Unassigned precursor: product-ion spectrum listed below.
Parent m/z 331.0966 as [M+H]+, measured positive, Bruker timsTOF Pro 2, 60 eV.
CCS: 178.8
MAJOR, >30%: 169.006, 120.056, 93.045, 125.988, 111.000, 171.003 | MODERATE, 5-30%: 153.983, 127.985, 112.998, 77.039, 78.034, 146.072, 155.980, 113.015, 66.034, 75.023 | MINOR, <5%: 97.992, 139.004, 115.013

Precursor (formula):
C16H16ClN4O2+
Which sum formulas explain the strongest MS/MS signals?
169.006 C8H6ClO2+, 146.072 C8H8N3+, 120.056 C6H6N3+, 111.000 C6H4Cl+, 77.039 C6H5+
Identify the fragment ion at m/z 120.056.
C6H6N3+
Molecular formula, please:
C16H15ClN4O2
Ring/double-bond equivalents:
11
What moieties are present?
amide, methoxy, benzene ring, pyridine, aryl chloride
Give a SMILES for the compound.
COc1ccc(Cl)cc1C(=O)NC(C)c1nnc2ccccn12
